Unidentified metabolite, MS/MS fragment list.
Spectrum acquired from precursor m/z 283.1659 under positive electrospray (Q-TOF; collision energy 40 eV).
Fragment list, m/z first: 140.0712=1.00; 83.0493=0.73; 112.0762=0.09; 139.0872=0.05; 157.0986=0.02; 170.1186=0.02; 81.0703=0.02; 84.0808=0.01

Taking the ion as [M+H]+, the neutral mass is 283.1659 - 1.0073 = 282.1586 Da.
Even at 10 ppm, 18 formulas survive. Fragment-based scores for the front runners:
C14H22N2O4 +2.4 ppm, 100%
C15H18N6 -2.4 ppm, 46%
C8H23N6O3P +6.0 ppm, 46%
C12H19FN6O -6.4 ppm, 99%
C14H23ClN4 -8.9 ppm, 44%
The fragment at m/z 157.0986 argues against C12H19FN6O, since only C14H22N2O4 gives a fit, namely C7H13N2O2+.
Fragments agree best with C14H22N2O4, which has 5 rings plus double bonds and a +2.4 ppm error.
Formulas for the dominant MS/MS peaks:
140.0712 C7H10NO2+, loss of C7H13NO2
139.0872 C7H11N2O+, loss of C7H12O3
112.0762 C6H10NO+, loss of C8H13NO3
83.0493 C5H7O+, loss of C9H16N2O3
Identity: N-[2-(2,6-dioxopiperidin-1-yl)ethyl]-2-(oxan-4-yl)acetamide, C14H22N2O4, structure O=C(CC1CCOCC1)NCCN1C(=O)CCCC1=O.
